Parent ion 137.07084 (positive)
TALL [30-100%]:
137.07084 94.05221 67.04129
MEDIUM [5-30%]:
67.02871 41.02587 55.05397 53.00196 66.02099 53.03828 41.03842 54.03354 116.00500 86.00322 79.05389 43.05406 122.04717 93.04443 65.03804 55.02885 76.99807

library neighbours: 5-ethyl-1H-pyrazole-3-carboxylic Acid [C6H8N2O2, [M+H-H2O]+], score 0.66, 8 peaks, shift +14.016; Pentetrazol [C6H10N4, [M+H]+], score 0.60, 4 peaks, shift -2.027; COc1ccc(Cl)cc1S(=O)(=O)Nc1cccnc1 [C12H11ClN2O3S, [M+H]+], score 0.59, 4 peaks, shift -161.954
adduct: [M+H-H2O]+
neutral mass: 154.0742
formula: C7H10N2O2
fragments: 94.05221 C5H6N2+, 67.02871 C3H3N2+, 66.02099 C3H2N2+, 43.05406 C3H7+, 41.03842 C3H5+
smiles: CC(C)c1cc(C(=O)O)n[nH]1
instrument: Orbitrap ID-X, MSn scans merged into one pseudo-MS2
collision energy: merged NCE 20/40/45/60
